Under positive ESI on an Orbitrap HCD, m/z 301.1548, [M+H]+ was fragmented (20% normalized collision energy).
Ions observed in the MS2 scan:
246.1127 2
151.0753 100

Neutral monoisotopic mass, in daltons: 300.1474
What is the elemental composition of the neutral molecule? C17H20N2O3
Structure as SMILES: COc1ccc(CN2CC(Oc3ccncc3)C2)cc1OC
